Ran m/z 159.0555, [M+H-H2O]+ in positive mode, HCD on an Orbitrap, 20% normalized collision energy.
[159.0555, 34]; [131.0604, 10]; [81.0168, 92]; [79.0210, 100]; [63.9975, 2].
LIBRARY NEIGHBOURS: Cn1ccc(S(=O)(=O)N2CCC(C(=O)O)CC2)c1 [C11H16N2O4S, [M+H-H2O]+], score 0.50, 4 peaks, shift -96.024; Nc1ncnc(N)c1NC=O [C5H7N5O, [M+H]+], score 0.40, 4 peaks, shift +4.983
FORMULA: C9H8N2O2
FRAGMENTS: 131.0604 C8H7N2+
SMILES: Cc1nc(C(=O)O)c2ccccn12
